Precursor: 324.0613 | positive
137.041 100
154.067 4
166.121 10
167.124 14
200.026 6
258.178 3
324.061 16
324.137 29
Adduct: [M+H-H2O]+
Formula: C16H17ClFNO2S
Precursor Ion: C16H16ClFNOS+
Smiles: CC(O)(CNC(=O)Cc1c(F)cccc1Cl)Cc1ccsc1
Name: 2-(2-chloro-6-fluorophenyl)-N-{2-hydroxy-2-[(thiophen-3-yl)methyl]propyl}acetamide
Instrument: Orbitrap ID-X
Collision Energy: NCE 20
